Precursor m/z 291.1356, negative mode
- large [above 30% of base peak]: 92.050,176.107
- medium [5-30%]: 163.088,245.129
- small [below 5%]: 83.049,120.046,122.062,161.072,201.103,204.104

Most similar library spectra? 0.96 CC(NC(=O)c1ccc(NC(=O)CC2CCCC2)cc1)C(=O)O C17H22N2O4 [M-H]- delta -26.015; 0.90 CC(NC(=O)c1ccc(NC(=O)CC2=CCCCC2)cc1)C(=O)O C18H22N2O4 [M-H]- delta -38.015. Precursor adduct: [M-H]-. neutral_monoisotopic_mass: 292.1423. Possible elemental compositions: C15H20N2O4 (+1.9 ppm), C18H19F3 (-3.5 ppm), C12H24N2O4S (-9.6 ppm); 23 CHNOPSFCl formulas within 10 ppm. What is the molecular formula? C15H20N2O4. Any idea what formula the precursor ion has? C15H19N2O4-. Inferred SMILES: CC(C)CC(=O)Nc1ccc(C(=O)NC(C)C(=O)O)cc1. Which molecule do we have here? 2-{[4-(3-methylbutanamido)phenyl]formamido}propanoic acid. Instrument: Bruker timsTOF Pro 2. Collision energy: 40 eV. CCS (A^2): 185.1.
